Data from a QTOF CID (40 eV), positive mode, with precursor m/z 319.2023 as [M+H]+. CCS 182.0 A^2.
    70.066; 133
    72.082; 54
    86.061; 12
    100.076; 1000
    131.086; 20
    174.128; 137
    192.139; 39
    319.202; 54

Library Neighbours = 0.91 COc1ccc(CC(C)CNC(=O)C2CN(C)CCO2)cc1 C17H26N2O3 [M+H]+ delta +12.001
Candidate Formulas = C18H26N2O3 (+2.1 ppm), C16H28F2N2S (+2.8 ppm), C16H23FN6 (-5.7 ppm), C18H26F4 (-6.4 ppm), C18H29ClF2 (+7.7 ppm); 17 CHNOPSFCl formulas within 10 ppm
Formula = C18H26N2O3
Precursor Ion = C18H27N2O3+
Fragments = 174.128 C12H16N+; 100.076 C5H10NO+; 70.066 C4H8N+
Diagnostic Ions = 100.076 = methylene-morpholinium
Smiles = CN1CCOC(C(=O)N2CCC(c3ccccc3CO)CC2)C1
